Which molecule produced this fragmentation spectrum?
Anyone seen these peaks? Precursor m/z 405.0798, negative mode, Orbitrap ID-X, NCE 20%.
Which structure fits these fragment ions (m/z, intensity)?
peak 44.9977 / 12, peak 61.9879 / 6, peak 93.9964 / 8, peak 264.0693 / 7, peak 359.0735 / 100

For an [M+HCOO]- ion, the uncharged species has mass 405.0798 - 44.9982 = 360.0816 Da.
Exam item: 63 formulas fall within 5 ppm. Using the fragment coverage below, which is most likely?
C12H14F2N6O3S -0.1 ppm, 100%
C14H20N2O5S2 +0.6 ppm, 100%
C17H17ClN4OS +1.2 ppm, 100%
C16H17N4O2PS +1.7 ppm, 100%
C11H21FN2O6S2 -2.5 ppm, 100%
Result: C14H20N2O5S2 (+0.6 ppm, RDBE 6). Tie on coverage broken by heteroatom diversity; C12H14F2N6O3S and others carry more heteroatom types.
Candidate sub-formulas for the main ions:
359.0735 C14H19N2O5S2-, loss of formic acid from the adduct (CH2O2)
264.0693 C13H14NO3S-, loss of C2H7NO4S
93.9964 CH4NO2S-, loss of C14H17NO5S
Which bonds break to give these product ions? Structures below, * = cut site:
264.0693 *C1CCN(S(=O)(=O)c2cccc3c2OCC3)CC1
93.9964 *S(=O)(=O)NC
It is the C14H20N2O5S2 compound drawn as CNS(=O)(=O)C1CCN(S(=O)(=O)c2cccc3c2OCC3)CC1.
Heads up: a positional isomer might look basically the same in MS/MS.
